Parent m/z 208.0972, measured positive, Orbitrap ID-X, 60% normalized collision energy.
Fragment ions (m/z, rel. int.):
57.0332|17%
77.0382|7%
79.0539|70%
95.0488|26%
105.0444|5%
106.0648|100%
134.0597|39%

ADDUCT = [M+H]+
FORMULA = C11H13NO3
SMILES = c1(NC(=O)CC)ccc(C)cc1C(=O)O
